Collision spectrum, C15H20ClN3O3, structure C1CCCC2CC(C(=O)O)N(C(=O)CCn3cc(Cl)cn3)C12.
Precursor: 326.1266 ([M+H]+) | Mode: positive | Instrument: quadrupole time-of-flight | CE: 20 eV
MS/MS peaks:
157.017 1.00 "C6H6ClN2O+", 224.129 0.70 "C12H18NO3+", 178.123 0.36 "C11H16NO+", 326.127 0.36 "C15H21ClN3O3+", 206.118 0.07 "C12H16NO2+", 124.113 0.04 "C8H14N+", 170.118 0.03 "C9H16NO2+"
